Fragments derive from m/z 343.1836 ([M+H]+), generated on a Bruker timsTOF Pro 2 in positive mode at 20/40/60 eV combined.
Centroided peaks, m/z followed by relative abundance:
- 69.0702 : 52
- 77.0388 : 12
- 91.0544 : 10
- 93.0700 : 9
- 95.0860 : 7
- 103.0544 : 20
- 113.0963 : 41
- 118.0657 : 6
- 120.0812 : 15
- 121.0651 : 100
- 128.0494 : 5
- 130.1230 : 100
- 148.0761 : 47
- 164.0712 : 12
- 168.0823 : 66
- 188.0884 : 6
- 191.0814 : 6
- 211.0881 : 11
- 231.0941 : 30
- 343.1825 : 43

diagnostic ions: 77.0388 = phenyl
formula: C17H24F2N2O3
rdbe: 6
smiles: CC1CC(NC(=O)NCCc2ccccc2OC(F)F)CC(C)O1
